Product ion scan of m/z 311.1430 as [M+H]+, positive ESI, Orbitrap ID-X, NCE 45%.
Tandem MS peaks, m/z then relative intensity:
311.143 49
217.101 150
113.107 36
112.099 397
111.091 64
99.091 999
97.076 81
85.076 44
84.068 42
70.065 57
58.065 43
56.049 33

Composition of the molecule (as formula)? C15H22N2O3S
What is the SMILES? O=S(=O)(C1CC1)N1CCN(CCOc2ccccc2)CC1
